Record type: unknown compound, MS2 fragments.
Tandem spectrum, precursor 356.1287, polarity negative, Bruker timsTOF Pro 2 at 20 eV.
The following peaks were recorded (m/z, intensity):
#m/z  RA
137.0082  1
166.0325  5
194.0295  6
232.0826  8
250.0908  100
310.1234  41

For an [M+HCOO]- ion, the uncharged species has mass 356.1287 - 44.9982 = 311.1305 Da.
Elemental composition C14H21N3O3S (+0.4 ppm, RDBE 6), picked from 34 formulas within 10 ppm.
Subformula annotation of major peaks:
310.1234 C14H20N3O3S-, loss of formic acid from the adduct (CH2O2)
250.0908 C13H16NO2S-, loss of C2H6N2O3
194.0295 C9H8NO2S-, loss of C6H14N2O3
166.0325 C8H8NOS-, loss of C7H14N2O4
Structural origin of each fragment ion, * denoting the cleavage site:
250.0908 *C(CC(=O)N1CC(O)C(CC)C1)c1cccs1
Taken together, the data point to CCC1CN(C(=O)CC(NC(N)=O)c2cccs2)CC1O (C14H21N3O3S).
